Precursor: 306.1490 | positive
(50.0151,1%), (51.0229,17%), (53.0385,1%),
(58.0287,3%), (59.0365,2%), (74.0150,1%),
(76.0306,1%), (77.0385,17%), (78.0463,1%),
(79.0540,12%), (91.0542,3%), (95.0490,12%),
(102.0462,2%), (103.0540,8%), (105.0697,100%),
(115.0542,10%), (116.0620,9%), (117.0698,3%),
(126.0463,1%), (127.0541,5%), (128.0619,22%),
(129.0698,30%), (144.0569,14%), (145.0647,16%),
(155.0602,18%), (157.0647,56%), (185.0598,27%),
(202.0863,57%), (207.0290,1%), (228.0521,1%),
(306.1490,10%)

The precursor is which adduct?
[M+H]+
Formulas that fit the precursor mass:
C20H19NO2 (+0.5 ppm), C10H17F2N7O2 (+1.8 ppm), C9H22ClF2N5O2 (-4.2 ppm); 15 CHNOPSFCl formulas within 5 ppm
Which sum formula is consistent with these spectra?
C20H19NO2
Any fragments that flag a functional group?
77.0385 = phenyl
Best-matching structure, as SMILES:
CC(NC(=O)COc1cccc2ccccc12)c1ccccc1
Instrument:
Orbitrap ID-X, MSn scans merged into one pseudo-MS2
CE:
stepped or merged NCE 15/20/40/60
